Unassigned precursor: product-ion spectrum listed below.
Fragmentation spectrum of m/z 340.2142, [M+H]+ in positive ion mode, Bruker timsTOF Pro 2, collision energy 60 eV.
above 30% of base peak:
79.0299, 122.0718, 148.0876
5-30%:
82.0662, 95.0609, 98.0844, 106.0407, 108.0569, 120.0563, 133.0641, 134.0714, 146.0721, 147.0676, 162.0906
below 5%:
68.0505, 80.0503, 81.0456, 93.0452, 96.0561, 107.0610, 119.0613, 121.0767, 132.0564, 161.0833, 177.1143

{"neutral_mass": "339.2059", "precursor_ion": "C19H26N5O+", "fragments": "162.0906 C10H12NO+; 148.0876 C8H10N3+; 147.0676 C7H7N4+; 122.0718 C6H8N3+; 120.0563 C6H6N3+; 95.0609 C5H7N2+; 82.0662 C5H8N+; 79.0299 C4H3N2+", "formula": "C19H25N5O", "rdbe": "10", "groups": "amide; tertiary amine; aniline nitrogen; benzene ring; piperazine", "smiles": "Cc1cc(C)c(NC(=O)CN2CCN(c3cnccn3)CC2)c(C)c1"}
